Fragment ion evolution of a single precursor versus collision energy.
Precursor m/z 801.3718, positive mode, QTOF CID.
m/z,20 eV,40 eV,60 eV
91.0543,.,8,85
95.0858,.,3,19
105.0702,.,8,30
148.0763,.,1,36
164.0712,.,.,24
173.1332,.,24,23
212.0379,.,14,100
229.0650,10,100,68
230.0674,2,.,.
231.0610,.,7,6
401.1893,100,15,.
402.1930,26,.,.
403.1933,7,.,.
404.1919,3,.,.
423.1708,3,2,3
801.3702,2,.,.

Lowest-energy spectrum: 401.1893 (C22H29N2O3S+) on top. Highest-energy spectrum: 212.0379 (C9H10NO3S+) on top.
1. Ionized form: [2M+H]+
2. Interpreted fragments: 401.1893 C22H29N2O3S+; 212.0379 C9H10NO3S+; 173.1332 C13H17+; 148.0763 C9H10NO+; 105.0702 C8H9+; 95.0858 C7H11+; 91.0543 C7H7+
3. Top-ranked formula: C22H28N2O3S
4. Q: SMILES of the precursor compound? CC(=O)NCc1ccc(S(=O)(=O)NCC2(c3ccccc3)CCCCC2)cc1
